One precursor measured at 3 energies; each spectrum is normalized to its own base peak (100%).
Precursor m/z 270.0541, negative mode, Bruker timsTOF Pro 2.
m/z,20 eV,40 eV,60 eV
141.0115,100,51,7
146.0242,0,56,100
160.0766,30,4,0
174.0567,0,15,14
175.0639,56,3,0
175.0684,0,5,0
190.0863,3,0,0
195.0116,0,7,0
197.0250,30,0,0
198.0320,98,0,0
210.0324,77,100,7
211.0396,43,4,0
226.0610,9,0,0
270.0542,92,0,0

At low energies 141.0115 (C7H6ClO-) dominates the spectrum; 146.0242 (C8H4NO2-) does so at high energies.
Adduct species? [M-H]-
Major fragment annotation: 211.0396 C10H10ClNO2-; 210.0324 C10H9ClNO2-; 198.0320 C9H9ClNO2-; 175.0639 C10H9NO2-; 174.0567 C10H8NO2-; 160.0766 C10H10NO-; 146.0242 C8H4NO2-; 141.0115 C7H6ClO-
Empirical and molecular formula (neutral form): C12H14ClNO4
Which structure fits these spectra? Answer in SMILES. CCN(CC(=O)O)C(=O)c1ccc(Cl)c(OC)c1
